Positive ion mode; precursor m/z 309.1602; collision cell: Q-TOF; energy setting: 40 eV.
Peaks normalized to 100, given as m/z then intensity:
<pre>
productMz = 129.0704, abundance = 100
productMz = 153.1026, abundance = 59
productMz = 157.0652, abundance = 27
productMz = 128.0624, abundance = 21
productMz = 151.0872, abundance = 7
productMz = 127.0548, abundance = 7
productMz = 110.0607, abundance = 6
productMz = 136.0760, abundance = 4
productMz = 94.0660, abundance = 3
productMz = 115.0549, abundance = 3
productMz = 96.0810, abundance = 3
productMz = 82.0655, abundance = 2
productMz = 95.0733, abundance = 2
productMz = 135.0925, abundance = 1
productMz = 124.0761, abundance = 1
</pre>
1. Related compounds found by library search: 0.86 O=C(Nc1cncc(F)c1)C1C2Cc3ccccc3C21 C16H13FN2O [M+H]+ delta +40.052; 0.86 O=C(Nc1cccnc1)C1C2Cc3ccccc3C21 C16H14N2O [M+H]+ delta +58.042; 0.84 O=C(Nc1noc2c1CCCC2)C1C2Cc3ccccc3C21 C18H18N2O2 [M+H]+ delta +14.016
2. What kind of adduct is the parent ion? [M+H]+
3. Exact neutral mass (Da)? 308.1525
4. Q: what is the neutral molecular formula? C19H20N2O2
5. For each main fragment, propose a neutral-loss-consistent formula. 157.0652 C11H9O+, 153.1026 C8H13N2O+, 129.0704 C10H9+
6. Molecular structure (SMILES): O=C(C1C2Cc3ccccc3C21)N1CCC(c2ncco2)CC1
